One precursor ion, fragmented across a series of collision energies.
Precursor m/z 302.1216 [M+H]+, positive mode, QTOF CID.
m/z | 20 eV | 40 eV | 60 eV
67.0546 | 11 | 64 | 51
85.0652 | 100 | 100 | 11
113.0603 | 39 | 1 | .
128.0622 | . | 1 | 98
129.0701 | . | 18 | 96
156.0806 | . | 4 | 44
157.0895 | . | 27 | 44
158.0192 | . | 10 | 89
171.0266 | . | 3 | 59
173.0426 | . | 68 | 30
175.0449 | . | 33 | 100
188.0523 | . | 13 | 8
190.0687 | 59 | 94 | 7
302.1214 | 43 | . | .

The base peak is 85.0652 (C5H9O+) when the collision energy is low and 175.0449 (C10H9NS+) when it is high.
Fragments: 190.0687 C11H12NS+; 188.0523 C11H10NS+; 175.0449 C10H9NS+; 173.0426 C11H9S+; 171.0266 C11H7S+; 158.0192 C10H6S+; 157.0895 C11H11N+; 156.0806 C11H10N+
Formula: C17H19NO2S
Smiles: C1CC(C(=O)Nc2cccc(-c3sccc3C)c2)CCO1
